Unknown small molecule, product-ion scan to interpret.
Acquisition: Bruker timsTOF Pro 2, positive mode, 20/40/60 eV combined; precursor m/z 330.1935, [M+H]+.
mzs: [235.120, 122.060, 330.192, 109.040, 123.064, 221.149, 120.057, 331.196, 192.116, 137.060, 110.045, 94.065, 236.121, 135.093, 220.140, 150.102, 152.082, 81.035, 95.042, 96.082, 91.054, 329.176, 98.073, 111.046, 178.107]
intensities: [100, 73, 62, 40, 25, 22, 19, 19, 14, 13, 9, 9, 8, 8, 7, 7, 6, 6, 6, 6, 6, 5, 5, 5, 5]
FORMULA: C17H23N5O2
GROUPS: amide, methoxy, aniline nitrogen, pyrrolidine, pyrimidine
SMILES: COC1CC(CNC(=O)c2c(C)ccn2C)N(c2ccncn2)C1
NAME: N-{[(2R,4R)-4-methoxy-1-(pyrimidin-4-yl)pyrrolidin-2-yl]methyl}-1,3-dimethyl-1H-pyrrole-2-carboxamide
